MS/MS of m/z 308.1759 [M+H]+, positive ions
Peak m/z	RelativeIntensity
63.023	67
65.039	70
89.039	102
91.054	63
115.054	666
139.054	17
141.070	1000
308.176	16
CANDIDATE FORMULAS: C19H21N3O (+0.5 ppm), C11H22F5N3O (+1.0 ppm), C9H19F2N9O (+1.8 ppm), C14H21F4N3 (+4.8 ppm); 8 CHNOPSFCl formulas within 5 ppm
FORMULA: C19H21N3O
GROUPS: amide, benzene ring, pyrazole
SMILES: CC(C)c1cc(C(=O)N(C)Cc2cccc3ccccc23)n[nH]1
INSTRUMENT: Orbitrap ID-X, MSn scans merged into one pseudo-MS2
COLLISION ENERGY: NCE 15/20/40/60 merged
